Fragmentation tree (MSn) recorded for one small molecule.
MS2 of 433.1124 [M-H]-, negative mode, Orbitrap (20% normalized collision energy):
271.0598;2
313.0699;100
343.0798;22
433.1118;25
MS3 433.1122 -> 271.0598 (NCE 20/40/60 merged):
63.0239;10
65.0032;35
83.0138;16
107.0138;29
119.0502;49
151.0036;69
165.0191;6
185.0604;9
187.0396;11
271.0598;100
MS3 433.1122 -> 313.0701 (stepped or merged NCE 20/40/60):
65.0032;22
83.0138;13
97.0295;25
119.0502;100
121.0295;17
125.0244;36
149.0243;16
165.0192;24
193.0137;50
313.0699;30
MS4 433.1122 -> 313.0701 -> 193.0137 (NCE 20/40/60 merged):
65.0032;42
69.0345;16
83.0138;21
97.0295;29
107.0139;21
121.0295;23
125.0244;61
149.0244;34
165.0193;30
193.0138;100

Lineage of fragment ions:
C21H21O10- -(C6H10O5)-> C15H11O5-
C21H21O10- -(C4H8O4)-> C17H13O6- -(C8H8O)-> C9H5O5-
Formula: C21H22O10
Class: Flavonoid glycosides
Name: Naringenin-6-C-glucoside
Smiles: Oc1c2c(cc(O)c1C1OC(CO)C(O)C(O)C1O)OC(c1ccc(O)cc1)CC2=O
